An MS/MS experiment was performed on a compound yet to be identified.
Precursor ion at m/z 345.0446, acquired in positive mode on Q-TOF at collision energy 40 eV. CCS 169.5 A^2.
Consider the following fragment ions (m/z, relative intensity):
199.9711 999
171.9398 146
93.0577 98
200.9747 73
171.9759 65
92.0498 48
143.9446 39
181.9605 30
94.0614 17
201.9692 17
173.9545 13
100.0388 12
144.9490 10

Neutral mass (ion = [M+H]+): 345.0446 - 1.0073 = 344.0373 Da.
Elemental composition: C13H17BrN2O4, +0.4 ppm, RDBE 6.
Peak-by-peak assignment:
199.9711 C7H7BrNO+, loss of C6H11NO3
171.9759 C6H7BrN+, loss of C7H11NO4
171.9398 C5H3BrNO+, loss of C8H15NO3
143.9446 C4H3BrN+, loss of C9H15NO4
93.0577 C6H7N+, loss of C7H11BrNO4
92.0498 C6H6N+, loss of C7H12BrNO4
Each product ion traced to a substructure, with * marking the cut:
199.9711 *C(=O)c1cc(Br)cn1CC
171.9759 *c1cc(Br)cn1CC
171.9398 *C(=O)c1cc(Br)cn1*
143.9446 *c1cc(Br)cn1*
Hence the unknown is CCn1cc(Br)cc1C(=O)N1CCC(OC)(C(=O)O)C1, corresponding to C13H17BrN2O4.
